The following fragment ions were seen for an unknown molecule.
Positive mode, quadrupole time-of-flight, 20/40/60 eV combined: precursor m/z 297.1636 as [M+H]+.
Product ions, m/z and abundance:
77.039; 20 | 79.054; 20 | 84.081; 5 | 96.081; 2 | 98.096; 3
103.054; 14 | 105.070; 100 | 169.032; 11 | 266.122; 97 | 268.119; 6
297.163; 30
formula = C15H24N2O2S
smiles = CNCC1CCN(S(=O)(=O)c2ccc(C)cc2C)CC1
name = {[1-(2,4-dimethylbenzenesulfonyl)piperidin-4-yl]methyl}(methyl)amine
